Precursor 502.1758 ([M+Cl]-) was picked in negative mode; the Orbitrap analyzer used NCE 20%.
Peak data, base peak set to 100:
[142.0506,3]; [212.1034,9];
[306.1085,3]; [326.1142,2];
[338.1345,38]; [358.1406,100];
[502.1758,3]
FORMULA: C22H30FN3O7
CLASS: Organic acids and derivatives > Peptidomimetics > Hybrid peptides
GROUPS: ester, amide, ketone, methoxy, carbamate, benzene ring
SMILES: COC(=O)CC(NC(=O)C(C)NC(=O)C(NC(=O)OCc1ccccc1)C(C)C)C(=O)CF
